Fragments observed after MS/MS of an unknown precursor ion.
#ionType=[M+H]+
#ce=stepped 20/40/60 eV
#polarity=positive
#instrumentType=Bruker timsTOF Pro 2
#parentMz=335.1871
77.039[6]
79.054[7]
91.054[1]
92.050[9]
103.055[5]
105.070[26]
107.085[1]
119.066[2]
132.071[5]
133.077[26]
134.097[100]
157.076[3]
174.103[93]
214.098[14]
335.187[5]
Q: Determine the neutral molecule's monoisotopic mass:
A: 334.1794
Q: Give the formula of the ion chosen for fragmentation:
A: C20H23N4O+
Q: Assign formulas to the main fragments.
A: 214.098 C12H12N3O+; 174.103 C10H12N3+; 134.097 C9H12N+; 133.077 C8H9N2+; 105.070 C8H9+
Q: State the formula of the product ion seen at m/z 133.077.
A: C8H9N2+
Q: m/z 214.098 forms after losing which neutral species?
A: C8H11N
Q: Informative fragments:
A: 77.039 = phenyl
Q: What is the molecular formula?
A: C20H22N4O
Q: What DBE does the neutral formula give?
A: 12
Q: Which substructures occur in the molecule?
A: amide; aniline nitrogen; benzene ring; pyrazole
Q: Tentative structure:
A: Cc1cccc(C)c1NCC(=O)Nc1ccccc1-n1nccc1C
